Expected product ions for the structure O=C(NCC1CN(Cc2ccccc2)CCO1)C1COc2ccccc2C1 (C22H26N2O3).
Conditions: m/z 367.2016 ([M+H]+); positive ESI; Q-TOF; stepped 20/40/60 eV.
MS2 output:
91.0547,74.1% "C7H7+"
98.0607,3.4% "C5H8NO+"
100.0762,6.3% "C5H10NO+"
105.0704,3.5% "C8H9+"
133.0655,3.8% "C9H9O+"
190.1232,6.8% "C12H16NO+"
223.1125,2.4%
367.2025,100.0% "C22H27N2O3+"
